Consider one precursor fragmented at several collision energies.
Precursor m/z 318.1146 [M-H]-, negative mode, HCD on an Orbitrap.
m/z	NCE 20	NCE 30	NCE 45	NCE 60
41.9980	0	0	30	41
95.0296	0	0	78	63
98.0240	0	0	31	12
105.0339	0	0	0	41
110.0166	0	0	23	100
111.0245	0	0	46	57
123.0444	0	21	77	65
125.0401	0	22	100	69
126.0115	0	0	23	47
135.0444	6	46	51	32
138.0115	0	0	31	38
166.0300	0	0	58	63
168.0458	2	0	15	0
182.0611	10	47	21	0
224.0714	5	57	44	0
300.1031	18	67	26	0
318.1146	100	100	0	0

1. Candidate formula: C17H18FNO4
2. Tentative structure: COc1ccc(C(=O)NCC2(O)CCCc3occc32)cc1F
